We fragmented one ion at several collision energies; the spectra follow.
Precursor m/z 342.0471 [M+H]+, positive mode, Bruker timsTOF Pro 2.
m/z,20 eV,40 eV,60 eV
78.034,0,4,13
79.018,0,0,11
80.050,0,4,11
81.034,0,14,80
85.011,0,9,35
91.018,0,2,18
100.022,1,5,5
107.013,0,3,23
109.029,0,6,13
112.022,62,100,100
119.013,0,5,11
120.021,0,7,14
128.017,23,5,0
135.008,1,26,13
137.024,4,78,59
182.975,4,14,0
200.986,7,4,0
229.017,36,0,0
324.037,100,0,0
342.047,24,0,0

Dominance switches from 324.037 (C14H14NO4S2+) to 112.022 (C5H6NS+) across the collision energy range.
Fragments	324.037 C14H14NO4S2+, 229.017 C9H9O5S+, 182.975 C7H3O4S+, 137.024 C7H5O3+, 135.008 C7H3O3+, 120.021 C7H4O2+, 119.013 C7H3O2+, 112.022 C5H6NS+
Formula	C14H15NO5S2
Smiles	CCOc1ccc(S(=O)(=O)Nc2cscc2C)cc1C(=O)O
Name	2-ethoxy-5-[(4-methylthiophen-3-yl)sulfamoyl]benzoic acid
